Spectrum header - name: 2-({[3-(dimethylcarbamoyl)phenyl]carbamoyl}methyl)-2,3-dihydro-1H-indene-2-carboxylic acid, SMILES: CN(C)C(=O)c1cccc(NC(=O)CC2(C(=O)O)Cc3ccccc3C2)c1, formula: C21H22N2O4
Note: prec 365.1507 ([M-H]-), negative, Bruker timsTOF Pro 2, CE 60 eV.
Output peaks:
tall (>30%): 163.0876
medium (5-30%): 135.0925; 92.0502; 105.0581; 91.0424; 157.0654; 183.0447; 161.0722; 115.0546; 120.0451; 156.0577; 129.0704
short (<5%): 133.0765; 148.0643; 146.0480
CCS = 195.3
